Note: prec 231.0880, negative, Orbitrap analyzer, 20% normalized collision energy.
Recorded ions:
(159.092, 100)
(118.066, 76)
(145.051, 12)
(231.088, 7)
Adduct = [M-H]-
Neutral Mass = 232.0960
Candidate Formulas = C11H20OS2 (-1.2 ppm), C6H12F4N4O (+2.4 ppm), C11H12N4O2 (-3.2 ppm); 6 CHNOPSFCl formulas within 5 ppm
Formula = C11H12N4O2
Fragments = 145.051 C7H5N4-
Smiles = CC(C)(C(=O)O)n1cc(-c2ccccn2)nn1
